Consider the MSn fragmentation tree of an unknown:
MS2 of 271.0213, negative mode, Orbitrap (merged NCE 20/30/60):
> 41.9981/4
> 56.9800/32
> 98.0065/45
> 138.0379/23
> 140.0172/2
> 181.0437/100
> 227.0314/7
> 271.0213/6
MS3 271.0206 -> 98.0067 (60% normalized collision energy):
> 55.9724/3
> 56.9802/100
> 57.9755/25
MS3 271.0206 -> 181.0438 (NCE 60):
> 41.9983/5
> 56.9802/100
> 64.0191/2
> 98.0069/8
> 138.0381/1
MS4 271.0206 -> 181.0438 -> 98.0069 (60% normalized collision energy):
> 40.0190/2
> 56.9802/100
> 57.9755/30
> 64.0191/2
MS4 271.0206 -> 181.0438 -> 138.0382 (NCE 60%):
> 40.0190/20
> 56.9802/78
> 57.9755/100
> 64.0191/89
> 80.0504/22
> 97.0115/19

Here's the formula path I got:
C10H11N2O3S2- -(C6H7NO3S)-> C4H4NS-
C10H11N2O3S2- -(C2H2O2S)-> C8H9N2OS- -(C4H5NO)-> C4H4NS-
C10H11N2O3S2- -(C2H2O2S)-> C8H9N2OS- -(CHNO)-> C7H8NS-
- In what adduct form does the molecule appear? [M-H]-
- Give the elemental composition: C10H12N2O3S2
- Translate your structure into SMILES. Cc1nc(C(=O)NC2(C(=O)O)CCSC2)cs1
- Proposed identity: 3-(2-Methylthiazole-4-carboxamido)tetrahydrothiophene-3-carboxylic acid
